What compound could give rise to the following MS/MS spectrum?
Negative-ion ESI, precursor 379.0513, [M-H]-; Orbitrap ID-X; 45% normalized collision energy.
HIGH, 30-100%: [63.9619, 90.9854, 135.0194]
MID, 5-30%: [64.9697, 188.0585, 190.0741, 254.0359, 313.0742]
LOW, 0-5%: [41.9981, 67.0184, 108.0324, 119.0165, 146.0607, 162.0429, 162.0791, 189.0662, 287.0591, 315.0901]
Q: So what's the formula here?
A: C17H17ClN2O4S
Q: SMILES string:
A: c1cc(NC(=O)C2CCS(=O)(=O)C2)cn(Cc2ccccc2Cl)c1=O
